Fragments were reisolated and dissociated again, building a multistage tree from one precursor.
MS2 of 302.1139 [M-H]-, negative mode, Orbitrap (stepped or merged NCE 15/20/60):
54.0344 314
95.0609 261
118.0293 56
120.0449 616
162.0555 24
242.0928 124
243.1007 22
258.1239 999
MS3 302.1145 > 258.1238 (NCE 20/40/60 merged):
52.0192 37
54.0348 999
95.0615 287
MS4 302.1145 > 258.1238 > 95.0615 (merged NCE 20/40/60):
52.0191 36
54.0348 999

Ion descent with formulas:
C15H16N3O4- -(CO2)-> C14H16N3O2- -(C9H9NO2)-> C5H7N2-
Question: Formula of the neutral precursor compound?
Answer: C15H17N3O4
Question: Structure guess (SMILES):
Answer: C(NC(=O)c1cc(C)nn1C)(C(=O)O)c1ccc(OC)cc1
